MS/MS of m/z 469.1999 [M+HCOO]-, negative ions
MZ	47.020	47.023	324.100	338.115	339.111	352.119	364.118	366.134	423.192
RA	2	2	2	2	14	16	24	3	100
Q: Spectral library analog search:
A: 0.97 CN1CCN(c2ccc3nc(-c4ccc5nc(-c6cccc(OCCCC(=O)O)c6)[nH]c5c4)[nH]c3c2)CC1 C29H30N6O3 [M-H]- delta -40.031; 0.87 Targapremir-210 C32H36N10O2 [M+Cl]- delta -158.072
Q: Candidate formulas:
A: C23H33ClO5 (+0.1 ppm), C12H31F3N8OS2 (+0.6 ppm), C13H31ClF2N6O5 (+1.0 ppm), C25H24N6O (+1.3 ppm), C18H34Cl2N4O3 (+2.1 ppm); 67 CHNOPSFCl formulas within 5 ppm
Q: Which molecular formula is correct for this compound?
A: C25H24N6O
Q: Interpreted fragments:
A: 423.192 C25H23N6O-
Q: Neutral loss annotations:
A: CH2O2 (formic acid from the adduct) to 423.192
Q: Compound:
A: meta-Hoechst
Q: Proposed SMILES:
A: CN1CCN(c2ccc3nc(-c4ccc5nc(-c6cccc(O)c6)[nH]c5c4)[nH]c3c2)CC1
Q: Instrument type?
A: Orbitrap ID-X
Q: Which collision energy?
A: stepped or merged NCE 15/20/60
